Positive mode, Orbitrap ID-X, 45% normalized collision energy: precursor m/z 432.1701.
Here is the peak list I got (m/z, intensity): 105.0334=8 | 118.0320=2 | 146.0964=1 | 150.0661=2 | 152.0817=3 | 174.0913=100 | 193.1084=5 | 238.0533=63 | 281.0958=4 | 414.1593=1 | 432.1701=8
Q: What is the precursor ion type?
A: [M+H]+
Q: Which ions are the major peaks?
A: 281.0958 C13H17N2O3S+, 238.0533 C11H12NO3S+, 193.1084 C9H13N4O+, 174.0913 C11H12NO+, 105.0334 C7H5O+
Q: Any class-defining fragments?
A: 105.0334 = benzoyl
Q: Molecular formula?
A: C20H25N5O4S
Q: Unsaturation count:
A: 11
Q: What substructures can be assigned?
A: amide; methoxy; aniline nitrogen; sulfonamide; benzene ring; piperazine; pyrrolidine
Q: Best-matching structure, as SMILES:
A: COc1ccc(N2CCN(C(=O)c3ccc(S(=O)(=O)N4CCCC4)cc3)CC2)nn1
